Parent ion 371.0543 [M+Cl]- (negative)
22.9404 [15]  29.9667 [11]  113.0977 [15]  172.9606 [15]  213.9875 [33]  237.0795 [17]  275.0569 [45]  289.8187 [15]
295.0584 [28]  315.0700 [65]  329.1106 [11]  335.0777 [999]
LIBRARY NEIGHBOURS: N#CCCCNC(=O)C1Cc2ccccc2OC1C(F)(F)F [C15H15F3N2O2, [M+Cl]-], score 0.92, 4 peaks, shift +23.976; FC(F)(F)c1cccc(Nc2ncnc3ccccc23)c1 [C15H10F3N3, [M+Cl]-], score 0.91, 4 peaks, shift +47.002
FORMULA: C14H16ClF3N2O2
PRECURSOR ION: C14H16Cl2F3N2O2-
FRAGMENTS: 335.0777 C14H15ClF3N2O2-; 315.0700 C14H14ClF2N2O2-; 275.0569 C12H11ClF3N2-; 213.9875 C9H3ClF2NO-
GROUPS: alcohol, urea, benzene ring, pyrrolidine, trifluoromethyl, aryl chloride
SMILES: O=C(NC(c1ccc(Cl)cc1)C(F)(F)F)N1CCCC1CO
INSTRUMENT: Bruker timsTOF Pro 2
COLLISION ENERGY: 20 eV
CCS: 244.9
